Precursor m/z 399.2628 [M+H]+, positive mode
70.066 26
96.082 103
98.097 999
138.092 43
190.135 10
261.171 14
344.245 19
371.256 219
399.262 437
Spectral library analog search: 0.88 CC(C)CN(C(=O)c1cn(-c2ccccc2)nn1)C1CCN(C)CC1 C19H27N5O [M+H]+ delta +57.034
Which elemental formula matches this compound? C20H30N8O
Elemental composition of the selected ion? C20H31N8O+
Key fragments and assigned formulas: 138.092 C8H12NO+, 98.097 C6H12N+, 96.082 C6H10N+
Substructure-indicative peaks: 70.066 = pyrrolinium (proline/pyrrolidine immonium)
What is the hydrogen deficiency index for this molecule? 10
Propose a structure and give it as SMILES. O=C(CCN1CCCCC1)NCC1CC2CCC(C1)N2c1nccn2nnnc12
MS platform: Bruker timsTOF Pro 2
CE: 20/40/60 eV combined
CCS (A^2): 191.4
